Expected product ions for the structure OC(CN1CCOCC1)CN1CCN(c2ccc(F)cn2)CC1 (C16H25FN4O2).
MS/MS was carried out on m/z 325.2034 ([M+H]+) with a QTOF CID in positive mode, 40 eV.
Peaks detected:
strong (>30%): 100.077 139.068 144.103 165.083. medium (5-30%): 167.099 179.086 194.110 238.136. weak (<5%): 82.066 113.052 137.051 163.068.
